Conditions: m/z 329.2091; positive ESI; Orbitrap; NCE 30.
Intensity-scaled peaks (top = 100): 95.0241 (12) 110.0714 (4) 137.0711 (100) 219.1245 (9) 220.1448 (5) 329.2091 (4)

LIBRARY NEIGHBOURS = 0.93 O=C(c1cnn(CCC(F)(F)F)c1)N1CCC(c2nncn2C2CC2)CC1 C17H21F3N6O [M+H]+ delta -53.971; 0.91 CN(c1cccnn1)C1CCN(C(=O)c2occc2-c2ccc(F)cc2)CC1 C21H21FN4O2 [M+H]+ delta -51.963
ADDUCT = [M+H]+
CANDIDATE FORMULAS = C19H27F3O (+1.3 ppm), C17H24N6O (+2.0 ppm), C9H28N8O3S (+4.0 ppm); 12 CHNOPSFCl formulas within 5 ppm
FORMULA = C17H24N6O
FRAGMENTS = 220.1448 C12H18N3O+; 219.1245 C11H15N4O+; 137.0711 C7H9N2O+; 110.0714 C5H8N3+; 95.0241 C4H3N2O+
SMILES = CC(C)n1cc(C(=O)N2CCC(N(C)c3cccnn3)CC2)cn1
NAME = N-methyl-N-{1-[1-(propan-2-yl)-1H-pyrazole-4-carbonyl]piperidin-4-yl}pyridazin-3-amine
